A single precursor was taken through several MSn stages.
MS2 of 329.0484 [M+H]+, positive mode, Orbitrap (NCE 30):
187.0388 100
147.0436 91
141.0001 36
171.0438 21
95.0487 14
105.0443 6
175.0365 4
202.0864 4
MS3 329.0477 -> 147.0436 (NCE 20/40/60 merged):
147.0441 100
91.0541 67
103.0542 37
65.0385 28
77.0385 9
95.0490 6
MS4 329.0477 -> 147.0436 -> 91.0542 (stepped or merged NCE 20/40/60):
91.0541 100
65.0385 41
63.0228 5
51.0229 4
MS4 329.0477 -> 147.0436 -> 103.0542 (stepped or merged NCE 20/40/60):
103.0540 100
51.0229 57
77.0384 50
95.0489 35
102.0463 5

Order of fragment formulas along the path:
C17H13O5S+ -(C8H6O3S)-> C9H7O2+ -(C2O2)-> C7H7+
C17H13O5S+ -(C8H6O3S)-> C9H7O2+ -(CO2)-> C8H7+
FORMULA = C17H12O5S
SMILES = O=C(CS(=O)(=O)c1ccccc1)c1cc2ccccc2oc1=O
NAME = 3-[2-(benzenesulfonyl)acetyl]chromen-2-one
